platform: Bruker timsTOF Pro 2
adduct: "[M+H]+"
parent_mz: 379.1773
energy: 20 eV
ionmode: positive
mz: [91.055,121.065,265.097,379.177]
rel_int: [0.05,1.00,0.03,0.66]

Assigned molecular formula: C21H22N4O3
Fragment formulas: 265.097 C16H13N2O2+; 121.065 C8H9O+; 91.055 C7H7+
Connectivity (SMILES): COc1ccccc1Cn1cnc2cc(C(=O)N3CC(C)(C(N)=O)C3)ccc21
